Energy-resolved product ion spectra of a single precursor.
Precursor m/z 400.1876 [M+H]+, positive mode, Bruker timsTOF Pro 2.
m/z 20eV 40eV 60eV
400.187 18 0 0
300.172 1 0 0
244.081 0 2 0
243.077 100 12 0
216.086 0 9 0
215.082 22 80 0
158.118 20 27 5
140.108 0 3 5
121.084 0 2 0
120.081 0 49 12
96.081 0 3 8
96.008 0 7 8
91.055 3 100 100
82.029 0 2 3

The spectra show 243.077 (C13H11N2O3+) as the strongest signal at low energy, with 91.055 (C7H7+) taking its place at high energy.
Formula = C21H25N3O5
Smiles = N1(C(=O)Cn2c(=O)ccn(Cc3ccccc3)c2=O)CCCC(CCC(=O)O)C1
